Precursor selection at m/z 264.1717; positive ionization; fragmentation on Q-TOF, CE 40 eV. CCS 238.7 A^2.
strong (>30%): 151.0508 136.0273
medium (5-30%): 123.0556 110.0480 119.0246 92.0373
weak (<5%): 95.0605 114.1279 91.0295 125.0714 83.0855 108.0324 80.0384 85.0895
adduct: [M+H]+
formula: C14H21N3O2
smiles: COc1ncccc1NC(=O)N(C)C(C)C1(C)CC1
